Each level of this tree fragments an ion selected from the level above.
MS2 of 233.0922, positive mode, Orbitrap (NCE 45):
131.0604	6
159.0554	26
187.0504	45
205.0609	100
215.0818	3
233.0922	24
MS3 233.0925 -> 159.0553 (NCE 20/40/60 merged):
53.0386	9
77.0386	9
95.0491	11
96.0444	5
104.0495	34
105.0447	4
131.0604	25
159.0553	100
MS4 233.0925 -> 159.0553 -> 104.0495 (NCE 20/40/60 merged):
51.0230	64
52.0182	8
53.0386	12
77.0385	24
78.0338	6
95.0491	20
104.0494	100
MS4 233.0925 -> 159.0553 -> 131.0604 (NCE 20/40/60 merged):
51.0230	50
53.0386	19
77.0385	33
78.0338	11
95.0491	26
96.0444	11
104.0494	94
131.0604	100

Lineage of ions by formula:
C12H13N2O3+ -(C3H6O2)-> C9H7N2O+ -(C2HNO)-> C7H6N+
C12H13N2O3+ -(C3H6O2)-> C9H7N2O+ -(CO)-> C8H7N2+
ADDUCT: [M+H]+
FORMULA: C12H12N2O3
NP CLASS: Alkaloids; Nicotinic acid alkaloids; Pyridine alkaloids
SMILES: c1c(C(=O)O)c(=O)c2ccc(C)nc2n1CC
NAME: nalidixic acid
REPORTED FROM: Phaseolus vulgaris
